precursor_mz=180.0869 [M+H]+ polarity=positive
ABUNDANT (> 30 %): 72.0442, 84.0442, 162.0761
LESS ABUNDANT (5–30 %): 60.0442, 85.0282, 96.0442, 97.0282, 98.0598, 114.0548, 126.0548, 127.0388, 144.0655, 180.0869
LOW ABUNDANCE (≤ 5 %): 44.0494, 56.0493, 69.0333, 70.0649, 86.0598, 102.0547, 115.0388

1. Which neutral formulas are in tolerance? C6H13NO5 (+1.4 ppm), C7H17NS2 (-3.5 ppm)
2. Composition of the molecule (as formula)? C6H13NO5
3. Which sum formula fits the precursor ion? C6H14NO5+
4. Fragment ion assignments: 162.0761 C6H12NO4+; 144.0655 C6H10NO3+; 126.0548 C6H8NO2+; 98.0598 C5H8NO+; 85.0282 C4H5O2+; 84.0442 C4H6NO+; 72.0442 C3H6NO+; 60.0442 C2H6NO+
5. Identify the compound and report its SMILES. NC(C=O)C(O)C(O)C(O)CO
6. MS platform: Orbitrap ID-X
7. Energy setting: 20% (normalized)
